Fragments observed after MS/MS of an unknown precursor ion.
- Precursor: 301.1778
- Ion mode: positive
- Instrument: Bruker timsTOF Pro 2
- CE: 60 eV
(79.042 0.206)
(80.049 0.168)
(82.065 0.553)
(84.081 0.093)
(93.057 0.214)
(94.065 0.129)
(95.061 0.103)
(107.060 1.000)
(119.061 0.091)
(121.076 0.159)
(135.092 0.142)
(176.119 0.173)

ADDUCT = [M+H]+
NEUTRAL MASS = 300.1699
PRECURSOR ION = C15H21N6O+
FRAGMENTS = 176.119 C10H14N3+; 135.092 C8H11N2+; 121.076 C7H9N2+; 107.060 C6H7N2+; 93.057 C6H7N+; 82.065 C5H8N+; 80.049 C5H6N+; 79.042 C5H5N+
FORMULA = C15H20N6O
RDBE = 9
GROUPS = amide, aniline nitrogen, pyridine, piperazine
SMILES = CCn1cc(C(=O)N2CCN(c3ccncc3)CC2C)nn1
NAME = 1-(1-ethyl-1H-1,2,3-triazole-4-carbonyl)-2-methyl-4-(pyridin-4-yl)piperazine
